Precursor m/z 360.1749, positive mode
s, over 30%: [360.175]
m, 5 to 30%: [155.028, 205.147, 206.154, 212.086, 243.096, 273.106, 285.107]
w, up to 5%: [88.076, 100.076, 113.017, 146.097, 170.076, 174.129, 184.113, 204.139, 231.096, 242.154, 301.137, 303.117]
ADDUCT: [M+H]+
FORMULA: C19H25N3O2S
FRAGMENTS: 273.106 C15H17N2OS+; 212.086 C9H14N3OS+; 206.154 C13H20NO+; 205.147 C13H19NO+; 155.028 C6H7N2OS+
NEUTRAL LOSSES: C4H9NO (morpholine) to 273.106
SMILES: CC(=O)Nc1nc(CN2CC(c3cc(C)ccc3C)OCC2C)cs1
INSTRUMENT: Bruker timsTOF Pro 2
COLLISION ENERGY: 20 eV
CCS: 190.7
